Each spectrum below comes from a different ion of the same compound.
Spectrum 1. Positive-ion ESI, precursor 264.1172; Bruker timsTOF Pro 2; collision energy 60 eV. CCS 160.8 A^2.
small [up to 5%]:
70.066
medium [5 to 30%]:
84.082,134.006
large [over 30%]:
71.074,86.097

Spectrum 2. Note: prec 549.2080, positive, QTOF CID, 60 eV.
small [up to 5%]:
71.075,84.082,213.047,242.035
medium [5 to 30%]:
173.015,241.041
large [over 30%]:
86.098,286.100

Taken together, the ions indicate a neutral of 263.1099 from 264.1172 as [M+H]+; 263.1094 from 549.2080 as [2M+Na]+.
FORMULA	C13H17N3OS
FRAGMENTS	from the [M+H]+ precursor, 134.006 C7H4NS+, 86.097 C5H12N+, 84.082 C5H10N+, 71.074 C4H9N+, 70.066 C4H8N+
SMILES	CCC(C(=O)Nc1nccc2sccc12)N(C)C
